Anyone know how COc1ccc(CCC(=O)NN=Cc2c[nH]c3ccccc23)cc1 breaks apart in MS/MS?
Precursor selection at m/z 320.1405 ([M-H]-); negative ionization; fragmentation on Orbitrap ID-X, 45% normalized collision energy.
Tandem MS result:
mz,intensity
41.998,17
116.050,9
119.050,4
141.045,100
143.061,41
144.045,4
158.072,12
178.087,3
320.139,4
